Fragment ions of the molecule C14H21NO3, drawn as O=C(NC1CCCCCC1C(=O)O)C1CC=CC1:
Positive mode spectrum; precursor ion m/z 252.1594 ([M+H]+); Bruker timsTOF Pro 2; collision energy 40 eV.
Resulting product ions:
```
* 65.0383,"3" C5H5+
* 67.0543,"41" C5H7+
* 93.0704,"10" C7H9+
* 95.0856,"100" C7H11+
* 97.1018,"4" C7H13+
* 122.0973,"3" C8H12N+
* 123.0810,"33" C8H11O+
* 140.1073,"24" C8H14NO+
```
Collision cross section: 154.5
